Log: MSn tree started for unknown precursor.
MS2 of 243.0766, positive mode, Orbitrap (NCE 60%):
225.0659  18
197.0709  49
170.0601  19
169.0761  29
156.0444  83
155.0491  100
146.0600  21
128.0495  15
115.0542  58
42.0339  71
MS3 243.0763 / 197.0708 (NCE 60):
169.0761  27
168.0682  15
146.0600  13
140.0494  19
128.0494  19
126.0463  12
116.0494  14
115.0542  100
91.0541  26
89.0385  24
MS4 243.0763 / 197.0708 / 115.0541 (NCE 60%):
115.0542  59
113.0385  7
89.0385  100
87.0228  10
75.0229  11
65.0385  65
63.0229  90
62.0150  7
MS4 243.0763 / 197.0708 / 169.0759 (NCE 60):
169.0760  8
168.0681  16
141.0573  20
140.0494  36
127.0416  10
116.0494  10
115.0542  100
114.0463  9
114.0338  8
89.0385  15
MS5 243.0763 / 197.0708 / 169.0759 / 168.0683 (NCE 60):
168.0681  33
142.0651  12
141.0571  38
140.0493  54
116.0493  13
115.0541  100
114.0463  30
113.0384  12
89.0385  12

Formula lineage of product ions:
C13H11N2O3+, minus CH2O2 gives C12H9N2O+, minus CO gives C11H9N2+, minus H gives C11H8N2+
adduct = [M+H]+
formula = C13H10N2O3
smiles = Cn1cc(C(=O)O)c(-c2coc3ccccc23)n1
